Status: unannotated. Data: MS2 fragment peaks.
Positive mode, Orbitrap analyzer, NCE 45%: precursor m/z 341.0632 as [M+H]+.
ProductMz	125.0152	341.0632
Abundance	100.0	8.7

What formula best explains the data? C17H13ClN4S. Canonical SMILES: Cn1nc2c3ccccc3n(Cc3ccccc3Cl)c2nc1=S.
